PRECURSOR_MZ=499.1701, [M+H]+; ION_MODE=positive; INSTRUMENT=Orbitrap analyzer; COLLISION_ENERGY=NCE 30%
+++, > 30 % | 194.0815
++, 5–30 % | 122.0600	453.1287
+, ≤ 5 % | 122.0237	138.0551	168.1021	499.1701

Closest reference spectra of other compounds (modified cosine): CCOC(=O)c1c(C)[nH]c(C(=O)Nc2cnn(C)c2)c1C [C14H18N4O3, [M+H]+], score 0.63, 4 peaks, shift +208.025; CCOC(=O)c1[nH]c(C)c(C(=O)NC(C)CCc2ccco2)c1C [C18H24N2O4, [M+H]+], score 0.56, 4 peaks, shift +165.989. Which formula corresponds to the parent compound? C24H21F3N6O3. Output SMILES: FC(F)(F)c1cc(-c2cccnc2)nn1-c1ccc(NC(=O)c2ccc(=O)n(CCOCC)c2)nc1.
